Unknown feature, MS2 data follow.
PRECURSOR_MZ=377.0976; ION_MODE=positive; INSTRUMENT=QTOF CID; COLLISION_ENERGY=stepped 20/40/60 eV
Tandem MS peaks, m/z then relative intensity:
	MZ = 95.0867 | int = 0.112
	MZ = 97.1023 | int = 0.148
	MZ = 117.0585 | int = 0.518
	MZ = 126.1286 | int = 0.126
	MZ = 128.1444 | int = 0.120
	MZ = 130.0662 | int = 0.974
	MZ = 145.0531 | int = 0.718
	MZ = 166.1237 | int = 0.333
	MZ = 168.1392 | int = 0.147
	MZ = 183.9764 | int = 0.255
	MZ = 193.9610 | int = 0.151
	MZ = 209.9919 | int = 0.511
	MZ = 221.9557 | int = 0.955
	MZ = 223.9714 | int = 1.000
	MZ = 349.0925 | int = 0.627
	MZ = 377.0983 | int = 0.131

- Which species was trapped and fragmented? [M+H]+
- Composition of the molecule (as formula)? C17H21BrN4O
- 2D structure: C1CCCCC1CN(C)C(=O)c1cn(-c2ccccc2Br)nn1
